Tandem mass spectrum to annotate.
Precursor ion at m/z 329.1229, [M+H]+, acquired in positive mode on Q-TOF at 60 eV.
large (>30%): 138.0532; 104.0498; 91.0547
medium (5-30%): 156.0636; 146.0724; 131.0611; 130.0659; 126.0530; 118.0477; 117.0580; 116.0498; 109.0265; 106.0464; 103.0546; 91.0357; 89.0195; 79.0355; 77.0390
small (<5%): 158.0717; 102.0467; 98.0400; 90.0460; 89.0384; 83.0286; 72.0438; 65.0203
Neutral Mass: 328.1147
Precursor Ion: C14H16F3N4O2+
Fragments: 156.0636 C5H9F3NO+, 138.0532 C5H7F3N+, 126.0530 C4H7F3N+, 109.0265 C4H4F3+, 106.0464 C4H6F2N+, 91.0357 C4H5F2+, 79.0355 C3H5F2+, 77.0390 C6H5+
Diagnostic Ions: 77.0390 = phenyl
Formula: C14H15F3N4O2
Rdbe: 8
Groups: amide, alcohol, benzene ring, trifluoromethyl
Smiles: CC(O)(CNC(=O)Cn1cc(-c2ccccc2)nn1)C(F)(F)F
